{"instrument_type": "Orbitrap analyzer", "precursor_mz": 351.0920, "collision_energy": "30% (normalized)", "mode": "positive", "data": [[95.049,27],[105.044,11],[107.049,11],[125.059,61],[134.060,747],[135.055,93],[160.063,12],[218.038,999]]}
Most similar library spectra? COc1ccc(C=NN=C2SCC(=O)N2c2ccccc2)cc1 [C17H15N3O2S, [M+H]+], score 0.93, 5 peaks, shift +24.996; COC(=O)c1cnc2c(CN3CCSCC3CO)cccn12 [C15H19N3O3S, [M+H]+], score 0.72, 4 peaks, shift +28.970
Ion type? [M+H]+
Predicted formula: C18H14N4O2S
Annotated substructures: methoxy, thioether, benzene ring, furan
Structure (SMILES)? COc1ccc(C2Nn3c(nnc3-c3cc4ccccc4o3)S2)cc1
What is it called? 4-[3-(1-benzofuran-2-yl)-5,6-dihydro[1,2,4]triazolo[3,4-b][1,3,4]thiadiazol-6-yl]phenyl methyl ether
